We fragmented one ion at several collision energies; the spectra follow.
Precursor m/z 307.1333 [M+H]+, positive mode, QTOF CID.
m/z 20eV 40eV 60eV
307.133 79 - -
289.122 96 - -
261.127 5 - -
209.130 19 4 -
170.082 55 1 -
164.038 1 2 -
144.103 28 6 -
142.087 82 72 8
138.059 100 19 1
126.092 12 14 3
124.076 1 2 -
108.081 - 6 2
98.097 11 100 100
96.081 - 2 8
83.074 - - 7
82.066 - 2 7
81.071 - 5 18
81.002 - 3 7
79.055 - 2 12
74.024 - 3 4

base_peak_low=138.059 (C4H12NO2S+); base_peak_high=98.097 (C6H12N+)
Peak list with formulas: 289.122 C12H21N2O4S+, 209.130 C11H17N2O2+, 170.082 C8H12NO3+, 144.103 C7H14NO2+, 142.087 C7H12NO2+, 138.059 C4H12NO2S+, 126.092 C7H12NO+, 98.097 C6H12N+
Give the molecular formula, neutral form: C12H22N2O5S
Report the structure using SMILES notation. CC1CCN(C(=O)NCC(C)S(C)(=O)=O)CC1C(=O)O
